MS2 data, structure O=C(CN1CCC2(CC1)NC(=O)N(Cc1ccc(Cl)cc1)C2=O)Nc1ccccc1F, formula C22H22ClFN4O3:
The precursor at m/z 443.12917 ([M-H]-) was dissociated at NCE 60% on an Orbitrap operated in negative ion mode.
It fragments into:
41.99797 (21, CNO-), 81.04511 (14), 90.03426 (4, C6H4N-), 109.04011 (5, C5H5N2O-), 110.04044 (100), 118.02911 (47), 132.04462 (8), 159.05541 (10), 166.00543 (4), 235.02687 (6), 276.05331 (18, C13H11ClN3O2-), 304.08456 (15, C15H15ClN3O2-)
